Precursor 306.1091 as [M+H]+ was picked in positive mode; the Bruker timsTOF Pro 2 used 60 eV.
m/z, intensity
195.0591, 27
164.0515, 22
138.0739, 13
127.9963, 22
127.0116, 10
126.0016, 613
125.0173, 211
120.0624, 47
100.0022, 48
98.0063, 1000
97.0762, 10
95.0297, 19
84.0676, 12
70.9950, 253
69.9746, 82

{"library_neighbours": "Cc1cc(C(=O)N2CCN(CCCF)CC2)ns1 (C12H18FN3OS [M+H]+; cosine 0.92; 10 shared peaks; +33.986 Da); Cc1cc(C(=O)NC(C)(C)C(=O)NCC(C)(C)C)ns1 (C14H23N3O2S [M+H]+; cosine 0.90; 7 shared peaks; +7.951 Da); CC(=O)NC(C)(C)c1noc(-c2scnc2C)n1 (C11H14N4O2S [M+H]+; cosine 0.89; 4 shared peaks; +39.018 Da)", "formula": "C12H17F2N3O2S", "precursor_ion": "C12H18F2N3O2S+", "fragments": "125.0173 C5H5N2S+, 120.0624 C5H8F2N+, 98.0063 C4H4NS+", "smiles": "Cc1cc(C(=O)N2CCN(CC(F)(F)CO)CC2)ns1"}
